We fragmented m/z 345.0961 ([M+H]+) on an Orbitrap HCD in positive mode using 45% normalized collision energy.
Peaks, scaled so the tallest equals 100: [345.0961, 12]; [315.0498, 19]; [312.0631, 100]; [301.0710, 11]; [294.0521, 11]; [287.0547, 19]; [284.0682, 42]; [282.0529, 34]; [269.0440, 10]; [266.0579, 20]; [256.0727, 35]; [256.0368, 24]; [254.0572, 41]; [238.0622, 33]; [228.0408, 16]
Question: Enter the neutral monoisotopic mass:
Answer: 344.0896
Question: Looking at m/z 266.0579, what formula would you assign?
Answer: C16H10O4+
Question: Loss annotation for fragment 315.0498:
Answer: C2H6
Question: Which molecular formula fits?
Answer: C18H16O7
Question: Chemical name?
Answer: Obtusin
Question: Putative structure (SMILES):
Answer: c1(OC)c(O)c(C)cc2c1C(=O)c1c(cc(OC)c(OC)c1O)C2=O
Question: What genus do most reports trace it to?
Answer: Senna
